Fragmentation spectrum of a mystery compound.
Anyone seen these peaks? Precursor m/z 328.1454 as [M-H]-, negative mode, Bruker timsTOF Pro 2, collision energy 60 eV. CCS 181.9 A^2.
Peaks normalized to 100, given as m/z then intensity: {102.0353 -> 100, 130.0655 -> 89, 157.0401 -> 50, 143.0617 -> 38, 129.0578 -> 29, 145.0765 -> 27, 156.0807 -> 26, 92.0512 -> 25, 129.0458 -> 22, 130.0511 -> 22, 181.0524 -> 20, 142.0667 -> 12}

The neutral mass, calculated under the [M-H]- assumption, is 328.1454 + 1.0073 = 329.1527 Da.
41 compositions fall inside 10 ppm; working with C21H19N3O (-0.4 ppm; RDBE 14).
Here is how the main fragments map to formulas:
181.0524 C12H7NO-, loss of C9H11N2
157.0401 C9H5N2O-, loss of C12H13N
156.0807 C11H10N-, loss of C10H8N2O
145.0765 C9H9N2-, loss of C12H9NO
143.0617 C9H7N2-, loss of C12H11NO
142.0667 C10H8N-, loss of C11H10N2O
130.0655 C9H8N-, loss of C12H10N2O
129.0578 C9H7N-, loss of C12H11N2O
129.0458 C8H5N2-, loss of C13H13NO
These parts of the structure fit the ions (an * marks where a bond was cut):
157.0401 *C(=O)Nc1c(*)[nH]c2ccccc12
156.0807 *CCc1ccc2ccccc2n1
145.0765 *Nc1c(C)[nH]c2ccccc12
143.0617 *Nc1c(C)[nH]c2ccccc12
Identified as N-(2-methyl-1H-indol-3-yl)-3-(quinolin-2-yl)propanamide (C21H19N3O); SMILES: Cc1[nH]c2ccccc2c1NC(=O)CCc1ccc2ccccc2n1
